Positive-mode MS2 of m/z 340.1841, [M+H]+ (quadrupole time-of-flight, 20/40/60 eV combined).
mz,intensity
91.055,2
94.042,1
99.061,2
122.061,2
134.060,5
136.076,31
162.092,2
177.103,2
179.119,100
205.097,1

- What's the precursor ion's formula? C17H24F2N3O2+
- What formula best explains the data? C17H23F2N3O2
- What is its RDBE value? 7
- Inferred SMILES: O=C(NC1CCCC(F)(F)C1)N1CCN(c2cccc(O)c2)CC1
